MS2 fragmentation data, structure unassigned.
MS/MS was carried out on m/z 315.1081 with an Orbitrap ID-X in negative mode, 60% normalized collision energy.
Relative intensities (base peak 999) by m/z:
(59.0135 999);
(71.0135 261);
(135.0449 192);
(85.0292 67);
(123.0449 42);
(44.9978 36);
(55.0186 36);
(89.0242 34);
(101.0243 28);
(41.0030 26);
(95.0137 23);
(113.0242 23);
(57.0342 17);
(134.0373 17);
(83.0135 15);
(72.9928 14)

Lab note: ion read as [M-H]-, so M = 315.1081 + 1.0073 = 316.1154 Da.
Mass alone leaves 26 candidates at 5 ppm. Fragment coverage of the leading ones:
C14H20O8 -1.4 ppm, 100%
C9H17N8O3P -2.4 ppm, 100%
C15H21FO4S +2.9 ppm, 100%
C15H24O3S2 -4.1 ppm, 100%
Parsimony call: C14H20O8 (-1.4 ppm, RDBE 5) beats C15H24O3S2, which covers the fragments equally but needs more heteroatom kinds.
Here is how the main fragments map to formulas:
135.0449 C8H7O2-, loss of a hexose (C6H12O6)
123.0449 C7H7O2-, loss of C7H12O6
85.0292 C4H5O2-, loss of C10H14O6
71.0135 C3H3O2-, loss of C11H16O6
59.0135 C2H3O2-, loss of C12H16O6; acetate or sugar cross-ring ion
55.0186 C3H3O-, loss of C11H16O7
44.9978 CHO2-, loss of C13H18O6
Portions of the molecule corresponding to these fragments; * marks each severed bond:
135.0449 *CCc1ccc(O)c(O)c1
123.0449 *Cc1ccc(O)c(O)c1
71.0135 *C(O)C(*)CO
The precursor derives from dopaol beta-D-glucoside (C14H20O8), SMILES OCC1OC(OCCc2ccc(O)c(O)c2)C(O)C(O)C1O.
NPClassifier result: Shikimates and Phenylpropanoids > Phenylethanoids (C6-C2) > Phenylethanoids
Where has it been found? Sargentodoxa cuneata, Marchantia polymorpha, Aconitum napellus and 4 more
